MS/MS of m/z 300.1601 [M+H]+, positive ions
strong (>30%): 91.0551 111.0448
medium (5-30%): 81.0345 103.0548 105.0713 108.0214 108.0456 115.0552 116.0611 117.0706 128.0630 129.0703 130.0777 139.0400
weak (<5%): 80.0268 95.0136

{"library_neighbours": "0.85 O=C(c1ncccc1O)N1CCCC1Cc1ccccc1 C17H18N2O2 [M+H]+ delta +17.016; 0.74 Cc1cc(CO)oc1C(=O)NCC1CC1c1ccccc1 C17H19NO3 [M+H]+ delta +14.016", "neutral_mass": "299.1521", "formula": "C18H21NO3", "groups": "amide; methoxy; benzene ring; pyrrolidine; furan", "smiles": "COCc1ccc(C(=O)N2CCC(Cc3ccccc3)C2)o1", "name": "3-benzyl-1-[5-(methoxymethyl)furan-2-carbonyl]pyrrolidine", "instrument": "Bruker timsTOF Pro 2", "collision_energy": "60 eV", "ccs": "172.2"}
